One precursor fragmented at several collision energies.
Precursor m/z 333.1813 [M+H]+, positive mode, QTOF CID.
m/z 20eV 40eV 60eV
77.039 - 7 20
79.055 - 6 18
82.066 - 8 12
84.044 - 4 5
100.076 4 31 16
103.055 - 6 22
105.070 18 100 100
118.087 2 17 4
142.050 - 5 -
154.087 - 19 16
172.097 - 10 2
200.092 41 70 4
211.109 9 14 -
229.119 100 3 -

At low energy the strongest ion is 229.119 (C10H17N2O4+), but at high energy 105.070 (C8H9+) outgrows it.
Fragments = 229.119 C10H17N2O4+; 211.109 C10H15N2O3+; 200.092 C9H14NO4+; 154.087 C8H12NO2+; 118.087 C5H12NO2+; 105.070 C8H9+; 103.055 C8H7+; 100.076 C5H10NO+
Formula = C18H24N2O4
Smiles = C1(CO)CC(O)CN1C(=O)C1CC(=O)N(C(C)c2ccccc2)C1
Name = 4-[4-hydroxy-2-(hydroxymethyl)pyrrolidine-1-carbonyl]-1-(1-phenylethyl)pyrrolidin-2-one
